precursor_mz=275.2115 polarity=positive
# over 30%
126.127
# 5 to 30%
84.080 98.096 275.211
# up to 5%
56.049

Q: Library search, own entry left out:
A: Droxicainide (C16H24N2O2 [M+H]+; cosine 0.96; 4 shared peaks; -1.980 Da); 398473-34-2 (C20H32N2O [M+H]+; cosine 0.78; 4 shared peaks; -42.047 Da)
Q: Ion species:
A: [M+H]+
Q: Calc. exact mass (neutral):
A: 274.2045
Q: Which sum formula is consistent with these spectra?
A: C17H26N2O
Q: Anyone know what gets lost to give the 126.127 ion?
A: C9H11NO
Q: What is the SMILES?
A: CCCN1CCCCC1C(=O)Nc1c(C)cccc1C
Q: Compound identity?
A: Ropivacaine
Q: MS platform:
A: Orbitrap ID-X
Q: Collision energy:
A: stepped or merged NCE 20/30/60
